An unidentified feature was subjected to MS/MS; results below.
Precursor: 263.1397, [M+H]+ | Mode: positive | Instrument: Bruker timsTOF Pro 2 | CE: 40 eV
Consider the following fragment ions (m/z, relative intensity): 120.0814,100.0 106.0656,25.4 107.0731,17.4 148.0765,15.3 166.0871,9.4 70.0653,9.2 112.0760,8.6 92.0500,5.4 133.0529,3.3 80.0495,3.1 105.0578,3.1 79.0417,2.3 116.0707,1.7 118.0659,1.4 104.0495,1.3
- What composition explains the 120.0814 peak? C8H10N+
- Characteristic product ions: 70.0653 = pyrrolinium (proline/pyrrolidine immonium)
- What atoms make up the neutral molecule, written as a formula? C14H18N2O3
- What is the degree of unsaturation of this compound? 7
- Canonical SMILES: OC(=O)C1CCCN1C(=O)CC(C)c1ccncc1
